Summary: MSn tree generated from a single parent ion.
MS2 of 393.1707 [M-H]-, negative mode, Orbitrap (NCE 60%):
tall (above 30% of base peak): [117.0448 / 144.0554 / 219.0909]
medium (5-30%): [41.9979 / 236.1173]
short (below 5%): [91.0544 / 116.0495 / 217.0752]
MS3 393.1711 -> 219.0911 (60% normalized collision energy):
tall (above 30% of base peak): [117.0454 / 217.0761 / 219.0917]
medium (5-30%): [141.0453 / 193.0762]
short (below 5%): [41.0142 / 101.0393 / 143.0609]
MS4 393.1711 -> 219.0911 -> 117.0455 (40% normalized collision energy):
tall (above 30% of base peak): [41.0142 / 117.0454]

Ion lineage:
C25H21N4O- -(C10H10N2O)-> C15H11N2- -(C8H6)-> C7H5N2-
- Candidate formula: C25H22N4O
- Tentative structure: O=C(Cn1ccc2ccccc21)NC(Cc1ccccc1)c1nc2ccccc2[nH]1
